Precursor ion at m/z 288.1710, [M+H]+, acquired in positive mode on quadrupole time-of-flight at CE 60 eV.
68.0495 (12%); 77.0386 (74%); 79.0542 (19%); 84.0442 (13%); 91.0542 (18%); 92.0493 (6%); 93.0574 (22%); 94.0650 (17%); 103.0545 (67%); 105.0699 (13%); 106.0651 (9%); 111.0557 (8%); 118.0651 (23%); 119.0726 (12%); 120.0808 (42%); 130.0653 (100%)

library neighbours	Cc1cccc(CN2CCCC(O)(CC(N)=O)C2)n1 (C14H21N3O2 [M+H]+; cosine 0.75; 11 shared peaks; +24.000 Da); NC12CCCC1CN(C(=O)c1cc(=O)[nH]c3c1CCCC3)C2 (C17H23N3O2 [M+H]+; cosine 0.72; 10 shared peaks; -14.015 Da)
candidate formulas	C16H21N3O2 (+1.2 ppm), C13H22FN3O3 (-2.8 ppm), C11H21F4N3O (+5.7 ppm), C14H20F3N3 (+9.7 ppm); 14 CHNOPSFCl formulas within 10 ppm
formula	C16H21N3O2
fragments	130.0653 C9H8N+; 120.0808 C8H10N+; 118.0651 C8H8N+; 103.0545 C8H7+; 93.0574 C6H7N+; 91.0542 C7H7+; 79.0542 C6H7+; 77.0386 C6H5+
smiles	CCc1ccccc1NC(=O)C(=O)N(CC)CC(C)C#N
name	N-(2-cyano-2-methylethyl)-N-ethyl-N'-(2-ethylphenyl)ethanediamide
